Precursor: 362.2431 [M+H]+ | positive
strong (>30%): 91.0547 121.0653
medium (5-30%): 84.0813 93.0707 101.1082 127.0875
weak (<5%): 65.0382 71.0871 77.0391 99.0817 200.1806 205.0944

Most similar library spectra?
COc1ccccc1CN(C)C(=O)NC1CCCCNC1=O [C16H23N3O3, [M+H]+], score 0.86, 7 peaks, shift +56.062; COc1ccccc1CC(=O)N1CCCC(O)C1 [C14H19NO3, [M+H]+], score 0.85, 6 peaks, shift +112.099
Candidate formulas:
C14H32N7O2P (+0.9 ppm), C20H31N3O3 (-2.0 ppm), C17H32FN3O4 (-5.2 ppm); 20 CHNOPSFCl formulas within 10 ppm
What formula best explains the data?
C20H31N3O3
Neutral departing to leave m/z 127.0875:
C14H21NO2
Structurally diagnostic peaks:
91.0547 = benzyl/tropylium, 84.0813 = tetrahydropyridinium (piperidine type), 77.0391 = phenyl
Identify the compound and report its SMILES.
CCC(CC)C(=O)N1CCC(NC(=O)NCc2ccccc2OC)CC1
Which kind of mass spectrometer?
Bruker timsTOF Pro 2
Which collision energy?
40 eV
CCS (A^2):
187.2
